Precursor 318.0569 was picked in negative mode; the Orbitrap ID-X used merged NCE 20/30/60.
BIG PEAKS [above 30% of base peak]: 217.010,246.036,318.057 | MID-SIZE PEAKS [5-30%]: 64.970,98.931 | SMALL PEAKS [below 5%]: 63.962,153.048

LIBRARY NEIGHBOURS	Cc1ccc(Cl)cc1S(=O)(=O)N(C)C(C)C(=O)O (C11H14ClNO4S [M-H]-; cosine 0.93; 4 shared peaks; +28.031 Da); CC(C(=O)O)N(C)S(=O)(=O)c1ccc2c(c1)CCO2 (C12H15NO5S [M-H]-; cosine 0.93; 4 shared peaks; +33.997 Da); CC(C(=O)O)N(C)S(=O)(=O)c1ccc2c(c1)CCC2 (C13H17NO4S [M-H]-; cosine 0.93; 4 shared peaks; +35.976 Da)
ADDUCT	[M-H]-
FORMULA	C13H18ClNO4S
PRECURSOR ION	C13H17ClNO4S-
NAME	2-[N-methyl-2-chloro-5-(propan-2-yl)benzenesulfonamido]propanoic acid
SMILES	CC(C)c1ccc(Cl)c(S(=O)(=O)N(C)C(C)C(=O)O)c1
